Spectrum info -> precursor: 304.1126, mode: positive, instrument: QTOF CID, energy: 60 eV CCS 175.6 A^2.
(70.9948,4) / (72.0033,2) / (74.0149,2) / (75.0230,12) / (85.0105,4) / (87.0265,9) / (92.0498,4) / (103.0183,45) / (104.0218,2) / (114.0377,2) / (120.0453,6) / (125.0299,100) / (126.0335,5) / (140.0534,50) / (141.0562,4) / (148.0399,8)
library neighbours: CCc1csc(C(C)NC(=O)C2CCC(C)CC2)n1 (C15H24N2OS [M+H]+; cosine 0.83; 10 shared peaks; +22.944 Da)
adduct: [M+H]+
formula: C15H17N3O2S
fragments: 148.0399 C8H6NO2+; 140.0534 C7H10NS+; 125.0299 C6H7NS+; 103.0183 C7H3O+; 75.0230 C6H3+
smiles: CCc1csc(C(C)NC(=O)c2ccc(C(N)=O)cc2)n1
